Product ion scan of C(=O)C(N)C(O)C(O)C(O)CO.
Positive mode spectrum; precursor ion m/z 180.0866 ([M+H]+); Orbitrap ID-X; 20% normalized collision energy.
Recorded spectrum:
180.0869 5
162.0761 100
144.0655 27
127.0388 6
126.0548 14
115.0388 2
114.0548 7
102.0547 3
98.0598 12
97.0282 9
96.0442 7
86.0598 2
85.0282 15
84.0442 50
72.0442 48
70.0649 3
69.0333 4
60.0442 30
56.0493 2
44.0494 3
